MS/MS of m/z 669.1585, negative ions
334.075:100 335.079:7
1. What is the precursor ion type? [2M-H]-
2. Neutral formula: C16H17NO5S
3. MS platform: Bruker timsTOF Pro 2
4. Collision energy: 20 eV
5. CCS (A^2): 237.0
